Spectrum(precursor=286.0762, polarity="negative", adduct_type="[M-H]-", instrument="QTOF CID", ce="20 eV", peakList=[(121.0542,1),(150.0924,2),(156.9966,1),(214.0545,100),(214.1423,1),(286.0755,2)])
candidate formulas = C10H11F2N5O3 (+1.7 ppm), C7H12F3N5O4 (-2.3 ppm), C12H17NO5S (+2.6 ppm), C10H20ClFNO3P (-6.5 ppm); 33 CHNOPSFCl formulas within 10 ppm
formula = C12H17NO5S
precursor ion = C12H16NO5S-
fragments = 214.0545 C9H12NO3S-
smiles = CCOc1cccc(S(=O)(=O)N(C)CCC(=O)O)c1
